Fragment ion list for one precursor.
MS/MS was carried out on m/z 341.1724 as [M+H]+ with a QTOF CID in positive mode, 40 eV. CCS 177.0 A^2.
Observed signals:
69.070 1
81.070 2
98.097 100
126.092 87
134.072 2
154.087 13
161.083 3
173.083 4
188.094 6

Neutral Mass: 340.1648
Fragments: 188.094 C9H10N5+, 126.092 C7H12NO+, 98.097 C6H12N+
Formula: C17H20N6O2
Rdbe: 11
Smiles: Cc1cc(C)n2ncc(-c3noc(CN4CCCCCC4=O)n3)c2n1
